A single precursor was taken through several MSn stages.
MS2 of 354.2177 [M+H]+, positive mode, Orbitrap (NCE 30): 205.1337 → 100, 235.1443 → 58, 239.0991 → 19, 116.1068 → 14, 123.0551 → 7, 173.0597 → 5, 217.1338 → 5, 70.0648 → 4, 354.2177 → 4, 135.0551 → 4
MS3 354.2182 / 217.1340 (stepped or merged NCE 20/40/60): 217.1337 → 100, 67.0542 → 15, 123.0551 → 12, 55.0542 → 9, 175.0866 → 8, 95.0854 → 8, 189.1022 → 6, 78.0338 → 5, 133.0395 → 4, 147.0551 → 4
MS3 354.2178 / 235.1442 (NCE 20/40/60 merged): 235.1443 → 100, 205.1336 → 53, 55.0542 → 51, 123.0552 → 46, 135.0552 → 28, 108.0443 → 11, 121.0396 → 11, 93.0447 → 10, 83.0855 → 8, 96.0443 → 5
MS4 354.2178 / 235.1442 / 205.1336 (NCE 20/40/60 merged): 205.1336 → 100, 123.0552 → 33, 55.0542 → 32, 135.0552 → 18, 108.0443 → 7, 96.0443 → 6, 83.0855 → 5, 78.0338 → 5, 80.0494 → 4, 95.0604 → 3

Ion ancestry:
C21H28N3O2+, minus C8H11NO gives C13H17N2O+
C21H28N3O2+, minus C8H9N gives C13H19N2O2+, minus CH2O gives C12H17N2O+
1. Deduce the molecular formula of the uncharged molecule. C21H27N3O2
2. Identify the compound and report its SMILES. CCC(CC)(CO)CNc1ncccc1C(=O)N1CCc2ccccc21
